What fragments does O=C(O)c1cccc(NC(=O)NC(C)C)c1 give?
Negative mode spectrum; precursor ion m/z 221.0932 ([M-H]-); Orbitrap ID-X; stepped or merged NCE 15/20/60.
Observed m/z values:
{"mz": [221.093, 177.103, 136.040, 92.050, 41.998], "h": [21, 9, 100, 37, 3]}
